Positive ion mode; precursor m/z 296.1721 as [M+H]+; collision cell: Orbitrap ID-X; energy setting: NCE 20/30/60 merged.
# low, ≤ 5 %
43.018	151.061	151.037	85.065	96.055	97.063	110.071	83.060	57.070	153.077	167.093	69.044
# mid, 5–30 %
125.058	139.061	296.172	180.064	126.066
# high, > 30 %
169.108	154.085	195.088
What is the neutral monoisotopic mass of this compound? 295.1644
What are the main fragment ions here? 195.088 C8H11N4O2+, 169.108 C7H13N4O+, 154.085 C6H10N4O+
What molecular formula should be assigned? C13H21N5O3
Identify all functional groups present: methoxy; urea; pyrimidine
SMILES: COc1ncnc(N(C)C)c1NC(=O)NC1(C)CCOC1
